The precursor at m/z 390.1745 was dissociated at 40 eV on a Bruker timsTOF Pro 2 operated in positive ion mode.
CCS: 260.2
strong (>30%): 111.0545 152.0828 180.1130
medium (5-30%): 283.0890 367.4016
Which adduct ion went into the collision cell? [M+H]+
Molecular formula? C19H21F2N5O2
Major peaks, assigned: 180.1130 C9H14N3O+, 111.0545 C5H7N2O+
In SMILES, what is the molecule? COc1cc(N2CCN(C3CCN(c4c(F)cccc4F)C3=O)CC2)ncn1
